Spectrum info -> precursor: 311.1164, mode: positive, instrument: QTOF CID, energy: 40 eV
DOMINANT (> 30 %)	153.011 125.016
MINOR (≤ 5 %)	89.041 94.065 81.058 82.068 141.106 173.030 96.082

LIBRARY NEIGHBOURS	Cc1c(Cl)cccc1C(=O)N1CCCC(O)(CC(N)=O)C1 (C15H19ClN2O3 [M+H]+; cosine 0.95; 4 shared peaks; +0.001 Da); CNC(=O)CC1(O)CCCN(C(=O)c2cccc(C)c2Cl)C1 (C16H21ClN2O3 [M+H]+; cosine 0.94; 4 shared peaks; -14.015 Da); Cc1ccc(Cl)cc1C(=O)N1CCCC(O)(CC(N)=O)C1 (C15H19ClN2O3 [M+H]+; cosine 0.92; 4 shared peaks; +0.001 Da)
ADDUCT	[M+H]+
FORMULA	C15H19ClN2O3
RDBE	7
SMILES	Cc1cc(Cl)ccc1C(=O)N1CCCC(O)(CC(N)=O)C1
